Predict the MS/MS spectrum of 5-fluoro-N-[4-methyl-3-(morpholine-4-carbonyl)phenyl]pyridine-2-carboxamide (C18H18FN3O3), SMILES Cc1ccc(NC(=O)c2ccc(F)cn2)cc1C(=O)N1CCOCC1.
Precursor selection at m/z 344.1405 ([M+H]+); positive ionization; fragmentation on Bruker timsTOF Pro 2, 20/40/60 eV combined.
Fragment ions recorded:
```text
    (344.141, 35) [C18H19FN3O3+]
    (326.131, 5) [C18H17FN3O2+]
    (257.073, 100) [C14H10FN2O2+]
    (229.078, 15) [C13H10FN2O+]
    (202.067, 14)
    (201.083, 3) [C12H10FN2+]
    (174.072, 6)
    (124.020, 11) [C6H3FNO+]
    (96.025, 32) [C5H3FN+]
    (76.019, 2)
```
